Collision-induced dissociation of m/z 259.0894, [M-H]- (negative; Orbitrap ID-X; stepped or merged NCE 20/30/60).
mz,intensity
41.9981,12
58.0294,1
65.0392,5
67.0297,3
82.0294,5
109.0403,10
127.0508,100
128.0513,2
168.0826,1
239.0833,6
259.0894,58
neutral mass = 260.0972
precursor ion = C11H13F2N2O3-
fragments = 127.0508 C5H7N2O2-, 109.0403 C5H5N2O-, 41.9981 CNO-
diagnostic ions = 41.9981 = cyanate
formula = C11H14F2N2O3
rdbe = 5
groups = amide; imide
name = N-(2,6-dioxopiperidin-3-yl)-3,3-difluorocyclopentane-1-carboxamide
smiles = O=C1CCC(NC(=O)C2CCC(F)(F)C2)C(=O)N1
